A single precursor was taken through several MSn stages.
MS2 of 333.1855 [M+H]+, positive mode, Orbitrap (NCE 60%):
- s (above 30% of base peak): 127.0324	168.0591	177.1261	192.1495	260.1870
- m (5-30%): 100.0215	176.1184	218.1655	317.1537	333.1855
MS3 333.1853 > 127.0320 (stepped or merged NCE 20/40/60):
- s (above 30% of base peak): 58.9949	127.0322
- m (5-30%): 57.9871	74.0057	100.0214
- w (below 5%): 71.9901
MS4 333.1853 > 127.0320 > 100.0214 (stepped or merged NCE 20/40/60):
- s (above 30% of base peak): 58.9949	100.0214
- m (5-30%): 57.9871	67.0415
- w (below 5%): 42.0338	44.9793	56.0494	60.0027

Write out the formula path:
C16H25N6S+ -(C11H18N4)-> C5H7N2S+ -(CHN)-> C4H6NS+
1. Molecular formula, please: C16H24N6S
2. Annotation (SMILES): Cc1nc(N2CCN(c3nc(C)ns3)CC2)cc(C(C)(C)C)n1
